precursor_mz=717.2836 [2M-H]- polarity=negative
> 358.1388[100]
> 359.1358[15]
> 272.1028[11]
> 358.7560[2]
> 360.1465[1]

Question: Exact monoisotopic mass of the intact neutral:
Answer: 359.1457
Question: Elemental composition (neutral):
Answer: C16H20F3N3O3
Question: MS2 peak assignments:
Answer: 358.1388 C16H19F3N3O3-
Question: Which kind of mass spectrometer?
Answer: Bruker timsTOF Pro 2
Question: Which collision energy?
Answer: 40 eV
Question: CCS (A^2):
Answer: 256.9
